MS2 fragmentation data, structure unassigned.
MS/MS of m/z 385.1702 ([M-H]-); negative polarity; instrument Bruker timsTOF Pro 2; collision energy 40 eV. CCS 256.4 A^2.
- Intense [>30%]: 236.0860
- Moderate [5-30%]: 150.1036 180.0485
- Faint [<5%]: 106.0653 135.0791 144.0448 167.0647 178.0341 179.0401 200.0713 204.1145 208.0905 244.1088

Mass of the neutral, [M-H]- basis: 385.1702 + 1.0073 = 386.1775 Da
Elemental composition C20H26N4O2S (-0.4 ppm, RDBE 10), picked from 94 formulas within 10 ppm.
Explained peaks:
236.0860 C11H14N3OS-, loss of C9H11NO
180.0485 C9H10NOS-, loss of C11H15N3O
150.1036 C8H12N3-, loss of C12H13NO2S
106.0653 C7H8N-, loss of C13H17N3O2S
Thus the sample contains N-(2-methyl-4,5,6,7-tetrahydro-2H-indazol-3-yl)-2-({[(4-methylphenyl)carbamoyl]methyl}sulfanyl)propanamide (C20H26N4O2S), drawn as Cc1ccc(NC(=O)CSC(C)C(=O)Nc2c3c(nn2C)CCCC3)cc1.
